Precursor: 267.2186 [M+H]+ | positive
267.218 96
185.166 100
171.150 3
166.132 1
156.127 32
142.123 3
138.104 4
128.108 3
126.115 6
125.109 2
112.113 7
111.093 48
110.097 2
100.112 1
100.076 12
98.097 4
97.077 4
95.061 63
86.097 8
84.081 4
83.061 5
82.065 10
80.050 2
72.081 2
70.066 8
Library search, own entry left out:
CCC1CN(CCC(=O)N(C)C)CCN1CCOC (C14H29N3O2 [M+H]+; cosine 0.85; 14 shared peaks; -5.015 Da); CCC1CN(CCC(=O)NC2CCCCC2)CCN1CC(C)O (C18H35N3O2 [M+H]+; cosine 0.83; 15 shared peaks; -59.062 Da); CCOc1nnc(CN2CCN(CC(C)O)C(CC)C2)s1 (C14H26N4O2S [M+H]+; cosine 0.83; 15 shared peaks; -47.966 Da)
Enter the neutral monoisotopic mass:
266.2107
Formulas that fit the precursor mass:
C11H27FN4O2 (-1.8 ppm), C14H26N4O (+2.5 ppm), C7H23FN10 (+8.3 ppm)
Empirical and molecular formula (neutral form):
C14H26N4O
What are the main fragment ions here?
185.166 C10H21N2O+; 156.127 C8H16N2O+; 111.093 C6H11N2+; 100.076 C5H10NO+; 95.061 C5H7N2+
Tentative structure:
C(c1nccn1C)N1CCN(CC(C)O)C(CC)C1
MS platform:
Bruker timsTOF Pro 2
Collision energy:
20/40/60 eV combined
CCS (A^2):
158.9
